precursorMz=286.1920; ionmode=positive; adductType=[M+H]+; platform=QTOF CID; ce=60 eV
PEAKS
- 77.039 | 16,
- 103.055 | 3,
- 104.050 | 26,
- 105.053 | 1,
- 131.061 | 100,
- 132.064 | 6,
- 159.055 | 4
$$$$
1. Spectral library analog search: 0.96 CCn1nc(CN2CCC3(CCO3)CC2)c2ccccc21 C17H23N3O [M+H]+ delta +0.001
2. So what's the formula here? C17H23N3O
3. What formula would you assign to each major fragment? 159.055 C9H7N2O+; 131.061 C8H7N2+; 77.039 C6H5+
4. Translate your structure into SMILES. CN(C(=O)Cc1n[nH]c2ccccc12)C1CCCCCC1
